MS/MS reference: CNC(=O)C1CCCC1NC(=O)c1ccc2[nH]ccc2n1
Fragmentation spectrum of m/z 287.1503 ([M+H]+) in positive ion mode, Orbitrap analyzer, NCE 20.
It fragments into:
{"mz": [256.1080, 95.0490, 162.0661, 287.1506, 218.1175, 163.0502, 144.0557, 259.1440], "i": [1.00, 0.36, 0.19, 0.08, 0.06, 0.05, 0.03, 0.02]}
